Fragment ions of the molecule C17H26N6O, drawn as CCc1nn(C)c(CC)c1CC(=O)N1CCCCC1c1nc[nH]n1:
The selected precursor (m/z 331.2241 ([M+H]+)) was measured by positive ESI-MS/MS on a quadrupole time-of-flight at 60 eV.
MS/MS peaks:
**Large** 151.124 [C9H15N2+] / 123.092 [C7H11N2+]
**Medium** 136.100 [C8H12N2+] / 135.093 [C8H11N2+] / 121.077 [C7H9N2+] / 84.081 [C5H10N+]
**Small** 122.084 [C7H10N2+] / 109.077 [C6H9N2+] / 82.066 [C5H8N+] / 96.081 [C6H10N+] / 94.066 [C6H8N+]
